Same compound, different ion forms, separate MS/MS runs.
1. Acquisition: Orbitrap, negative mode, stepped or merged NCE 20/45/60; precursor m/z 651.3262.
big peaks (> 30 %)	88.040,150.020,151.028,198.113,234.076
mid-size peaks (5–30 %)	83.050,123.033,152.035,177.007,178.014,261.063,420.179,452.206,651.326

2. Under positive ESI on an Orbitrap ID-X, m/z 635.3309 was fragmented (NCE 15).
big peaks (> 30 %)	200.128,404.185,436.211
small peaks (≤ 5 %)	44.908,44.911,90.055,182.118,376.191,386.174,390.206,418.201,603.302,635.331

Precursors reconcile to 652.3335 from 651.3262 as [M-H]-, 652.3342 from 635.3309 as [M+H-H2O]+.
1. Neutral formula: C36H48N2O9
2. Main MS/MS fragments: from the [M-H]- precursor, 198.113 C10H16NO3-; 123.033 C6H5NO2-; 88.040 C3H6NO2-; 83.050 C5H7O-
3. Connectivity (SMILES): COC1C=CC=CC=CCC(OC(=O)C(C)NC(=O)C2CCCCC2)C(C)C(O)C(C)=CCCC2=C(O)C(=O)C=C(NC(=O)C1)C2=O
4. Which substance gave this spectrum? Hydroxymycotrienin A
